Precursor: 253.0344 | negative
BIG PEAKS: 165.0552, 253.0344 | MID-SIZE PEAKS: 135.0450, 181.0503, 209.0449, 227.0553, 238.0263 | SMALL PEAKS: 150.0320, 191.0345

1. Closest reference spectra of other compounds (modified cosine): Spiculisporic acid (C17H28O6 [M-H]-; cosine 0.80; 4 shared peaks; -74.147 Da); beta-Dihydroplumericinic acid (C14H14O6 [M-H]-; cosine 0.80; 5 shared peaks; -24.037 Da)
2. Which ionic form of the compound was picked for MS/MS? [M-H]-
3. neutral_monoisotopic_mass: 254.0427
4. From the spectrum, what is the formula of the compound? C11H10O7
5. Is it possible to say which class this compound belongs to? Benzene and substituted derivatives / Benzoic acids and derivatives
6. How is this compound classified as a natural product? Polyketides > Cyclic polyketides > Phthalide derivatives
7. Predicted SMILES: COc1c(C)c(O)c(C(=O)O)c2c1C(=O)OC2O
8. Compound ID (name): (+/-)-strobide B
9. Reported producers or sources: Coccomyces strobi
10. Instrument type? Orbitrap ID-X
11. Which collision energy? 20% (normalized)
